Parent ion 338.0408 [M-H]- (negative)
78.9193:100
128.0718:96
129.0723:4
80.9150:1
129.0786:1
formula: C15H18BrNO3
fragments: 128.0718 C6H10NO2-; 78.9193 Br-
rdbe: 7
groups: carboxylic acid; amide; benzene ring; pyrrolidine; aryl bromide
smiles: CC1(C(=O)O)CCN(C(=O)CCc2ccccc2Br)C1
instrument: Bruker timsTOF Pro 2
collision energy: 40 eV
ccs: 170.4
